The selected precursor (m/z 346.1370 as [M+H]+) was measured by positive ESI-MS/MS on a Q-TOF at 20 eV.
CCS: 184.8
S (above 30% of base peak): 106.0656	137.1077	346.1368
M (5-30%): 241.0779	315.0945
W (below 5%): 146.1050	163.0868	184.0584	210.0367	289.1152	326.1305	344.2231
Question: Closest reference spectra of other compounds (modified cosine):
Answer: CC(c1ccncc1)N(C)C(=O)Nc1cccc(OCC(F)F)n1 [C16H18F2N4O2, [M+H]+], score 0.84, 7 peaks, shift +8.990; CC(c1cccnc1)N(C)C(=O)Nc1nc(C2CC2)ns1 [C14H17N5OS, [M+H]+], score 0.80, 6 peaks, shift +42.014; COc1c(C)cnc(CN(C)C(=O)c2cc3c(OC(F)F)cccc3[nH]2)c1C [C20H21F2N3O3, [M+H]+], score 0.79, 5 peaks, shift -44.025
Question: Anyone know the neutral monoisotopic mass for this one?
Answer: 345.1289
Question: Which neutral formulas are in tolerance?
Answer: C16H22F2NO3P (-2.4 ppm), C18H17F2N3O2 (+2.4 ppm), C11H28N3O3PS2 (-3.6 ppm), C13H18ClF2N7 (+4.9 ppm), C13H23F3NO4P (-5.7 ppm); 65 CHNOPSFCl formulas within 10 ppm
Question: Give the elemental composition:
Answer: C18H17F2N3O2
Question: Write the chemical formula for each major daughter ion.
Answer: 315.0945 C17H13F2N2O2+; 137.1077 C8H13N2+; 106.0656 C7H8N+
Question: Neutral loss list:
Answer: CH5N (methylamine) to 315.0945
Question: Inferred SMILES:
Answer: c1ccc(OC(F)F)c2cc(C(=O)N(C)C(C)c3ccccn3)[nH]c12
